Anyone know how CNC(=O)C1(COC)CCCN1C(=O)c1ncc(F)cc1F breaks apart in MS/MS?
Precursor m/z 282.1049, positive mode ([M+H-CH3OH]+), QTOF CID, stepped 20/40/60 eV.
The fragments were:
ms2 = [(282.105,100,"C13H14F2N3O2+"),(114.016,93,"C5H2F2N+"),(142.010,32,"C6H2F2NO+"),(223.069,15,"C11H9F2N2O+"),(82.065,14,"C5H8N+"),(241.078,13,"C11H11F2N2O2+"),(239.063,9,"C11H9F2N2O2+"),(123.092,9),(255.095,8,"C12H13F2N2O2+"),(251.062,5,"C12H9F2N2O2+")]
